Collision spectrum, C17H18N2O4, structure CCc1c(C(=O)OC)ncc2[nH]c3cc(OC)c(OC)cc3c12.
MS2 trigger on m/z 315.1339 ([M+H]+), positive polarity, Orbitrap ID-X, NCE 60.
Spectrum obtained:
239.082 100 C14H11N2O2+
211.087 54 C13H11N2O+
240.090 13 C14H12N2O2+
255.114 11 C15H15N2O2+
194.084 6 C13H10N2+
224.095 6 C14H12N2O+
210.079 5 C13H10N2O+
209.072 5 C13H9N2O+
